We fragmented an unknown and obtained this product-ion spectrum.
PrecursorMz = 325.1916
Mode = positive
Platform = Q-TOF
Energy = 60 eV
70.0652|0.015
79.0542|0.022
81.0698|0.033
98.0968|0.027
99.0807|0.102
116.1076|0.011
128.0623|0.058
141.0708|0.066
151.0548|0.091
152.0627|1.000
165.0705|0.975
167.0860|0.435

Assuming [M+H]+, what neutral mass results? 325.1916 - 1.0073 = 324.1843 Da.
Within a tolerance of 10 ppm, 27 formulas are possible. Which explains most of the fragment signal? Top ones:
C20H24N2O2 +1.7 ppm, 100%
C10H22F2N8O2 +2.9 ppm, 65%
C16H20N8 +10.0 ppm, 96%
The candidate C20H24N2O2 wins on explained fragment intensity; error +1.7 ppm, RDBE 10.
Annotated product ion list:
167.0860 C13H11+, loss of C7H14N2O2
165.0705 C13H9+, loss of C7H16N2O2
99.0807 C6H11O+, loss of C14H14N2O
81.0698 C6H9+, loss of C14H16N2O2
Here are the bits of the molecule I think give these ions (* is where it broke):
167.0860 *C(c1ccccc1)c1ccccc1
165.0705 *C(c1ccccc1)c1ccccc1
99.0807 *C(C)C1CCCO1
Compound: 1-(diphenylmethyl)-3-[1-(oxolan-2-yl)ethyl]urea. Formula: C20H24N2O2. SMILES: c1ccccc1C(NC(=O)NC(C)C1CCCO1)c1ccccc1.
